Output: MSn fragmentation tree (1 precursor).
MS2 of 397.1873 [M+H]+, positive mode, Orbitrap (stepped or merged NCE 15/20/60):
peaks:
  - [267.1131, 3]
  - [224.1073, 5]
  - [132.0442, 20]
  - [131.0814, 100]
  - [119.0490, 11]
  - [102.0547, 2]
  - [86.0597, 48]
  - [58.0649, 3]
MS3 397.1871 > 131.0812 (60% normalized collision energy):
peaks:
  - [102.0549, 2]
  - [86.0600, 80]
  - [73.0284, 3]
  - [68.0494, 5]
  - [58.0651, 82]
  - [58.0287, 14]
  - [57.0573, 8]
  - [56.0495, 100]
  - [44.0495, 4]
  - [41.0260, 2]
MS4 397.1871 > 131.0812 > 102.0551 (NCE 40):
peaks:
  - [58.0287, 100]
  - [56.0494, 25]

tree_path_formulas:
C21H25N4O4+ -(C16H14N2O2)-> C5H11N2O2+ -(CH3N)-> C4H8NO2+
{"formula": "C21H24N4O4", "smiles": "Cc1ccc(C(=O)Nc2cccc(CNC(=O)N3CCOC(C(N)=O)C3)c2)cc1"}
